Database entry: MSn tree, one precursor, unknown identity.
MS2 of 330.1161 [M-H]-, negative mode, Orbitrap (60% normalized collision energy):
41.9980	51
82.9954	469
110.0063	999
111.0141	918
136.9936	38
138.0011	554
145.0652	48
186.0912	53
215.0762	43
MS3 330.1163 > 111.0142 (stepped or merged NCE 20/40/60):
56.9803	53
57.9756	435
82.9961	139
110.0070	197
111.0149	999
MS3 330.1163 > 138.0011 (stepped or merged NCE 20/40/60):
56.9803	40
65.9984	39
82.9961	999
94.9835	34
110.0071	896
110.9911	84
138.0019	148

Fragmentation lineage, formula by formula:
C18H20NO3S- -(C13H15O3)-> C5H5NS-
C18H20NO3S- -(C12H16O2)-> C6H4NOS-
Write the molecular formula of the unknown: C18H21NO3S. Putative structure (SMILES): CCOC(=O)c1sc(NC(=O)Cc2ccc(C)c(C)c2)cc1C.
